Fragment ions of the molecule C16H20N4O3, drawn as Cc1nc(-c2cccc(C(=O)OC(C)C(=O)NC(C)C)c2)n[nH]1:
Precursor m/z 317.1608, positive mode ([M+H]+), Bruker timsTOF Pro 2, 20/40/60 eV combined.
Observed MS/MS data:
- m/z 90.0346, intensità 10
- m/z 103.0548, intensità 3 [C8H7+]
- m/z 117.0453, intensità 9
- m/z 131.0610, intensità 3
- m/z 158.0719, intensità 58 [C9H8N3+]
- m/z 186.0670, intensità 100 [C10H8N3O+]
- m/z 204.0774, intensità 7 [C10H10N3O2+]
- m/z 317.1619, intensità 3 [C16H21N4O3+]
CCS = 179.5
